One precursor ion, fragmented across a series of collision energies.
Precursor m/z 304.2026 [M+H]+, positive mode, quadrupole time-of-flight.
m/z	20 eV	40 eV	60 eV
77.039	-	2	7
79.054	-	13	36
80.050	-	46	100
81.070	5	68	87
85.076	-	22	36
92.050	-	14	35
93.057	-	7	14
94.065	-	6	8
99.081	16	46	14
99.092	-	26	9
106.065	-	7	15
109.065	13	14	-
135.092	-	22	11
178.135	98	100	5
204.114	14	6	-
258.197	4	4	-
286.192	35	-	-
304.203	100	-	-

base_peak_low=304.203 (C17H26N3O2+); base_peak_high=80.050 (C5H6N+)
1. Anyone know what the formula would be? C17H25N3O2
2. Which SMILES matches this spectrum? O=C(N1CCN(Cc2ccncc2)CC1)C1(O)CCCCC1
